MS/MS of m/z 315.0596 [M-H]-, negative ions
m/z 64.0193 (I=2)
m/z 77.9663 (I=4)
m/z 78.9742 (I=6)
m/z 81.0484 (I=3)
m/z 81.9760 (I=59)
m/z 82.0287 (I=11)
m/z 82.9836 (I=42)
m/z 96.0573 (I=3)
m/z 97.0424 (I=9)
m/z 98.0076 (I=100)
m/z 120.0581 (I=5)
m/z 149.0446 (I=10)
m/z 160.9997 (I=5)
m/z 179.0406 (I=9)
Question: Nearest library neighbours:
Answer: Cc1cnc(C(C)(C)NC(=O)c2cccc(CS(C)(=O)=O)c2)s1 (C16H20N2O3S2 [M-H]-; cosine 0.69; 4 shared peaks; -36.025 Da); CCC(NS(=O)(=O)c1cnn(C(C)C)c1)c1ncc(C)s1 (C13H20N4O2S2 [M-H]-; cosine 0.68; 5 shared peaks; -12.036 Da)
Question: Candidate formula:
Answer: C11H16N4O3S2
Question: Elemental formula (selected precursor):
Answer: C11H15N4O3S2-
Question: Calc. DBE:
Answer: 6
Question: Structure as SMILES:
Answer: Cc1cnc(C(C)(C)NS(=O)(=O)c2c(N)noc2C)s1
Question: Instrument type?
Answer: Bruker timsTOF Pro 2
Question: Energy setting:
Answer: 60 eV
Question: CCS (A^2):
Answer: 167.7
